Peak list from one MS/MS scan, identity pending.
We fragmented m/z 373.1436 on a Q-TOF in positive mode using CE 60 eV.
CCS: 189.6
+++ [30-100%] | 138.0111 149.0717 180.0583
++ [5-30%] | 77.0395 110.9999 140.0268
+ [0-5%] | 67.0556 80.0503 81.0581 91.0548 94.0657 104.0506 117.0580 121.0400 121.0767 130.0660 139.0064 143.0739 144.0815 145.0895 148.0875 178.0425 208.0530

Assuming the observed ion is [M+H]+, M is 373.1436 - 1.0073 = 372.1363 Da.
Taking C19H21ClN4O2 from the 105 candidates at 10 ppm (+2.7 ppm error, RDBE 11).
Annotated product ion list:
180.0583 C10H11ClN+, loss of C9H11N3O2
149.0717 C8H9N2O+, loss of C11H13ClN2O
140.0268 C7H7ClN+, loss of C12H15N3O2
138.0111 C7H5ClN+, loss of C12H17N3O2
110.9999 C6H4Cl+, loss of C13H18N4O2
Pieces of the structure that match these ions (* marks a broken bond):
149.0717 *C(=O)c1[nH]nc2c1CCCC2
140.0268 *CN(*)c1ccccc1Cl
138.0111 *CN(*)c1ccccc1Cl
110.9999 *c1ccccc1Cl
Taken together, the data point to O=C(NC1CCCN(c2ccccc2Cl)C1=O)c1[nH]nc2c1CCCC2 (C19H21ClN4O2).
The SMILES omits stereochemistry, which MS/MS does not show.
